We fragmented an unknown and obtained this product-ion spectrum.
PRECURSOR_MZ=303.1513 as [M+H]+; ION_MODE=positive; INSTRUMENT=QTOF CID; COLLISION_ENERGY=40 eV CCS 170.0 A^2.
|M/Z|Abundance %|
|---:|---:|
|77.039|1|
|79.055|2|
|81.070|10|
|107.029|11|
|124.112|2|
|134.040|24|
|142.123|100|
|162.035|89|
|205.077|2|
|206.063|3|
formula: C17H19FN2O2
smiles: O=C(c1cc2c(F)cccc2[nH]1)N1CCOC2CCCCC21
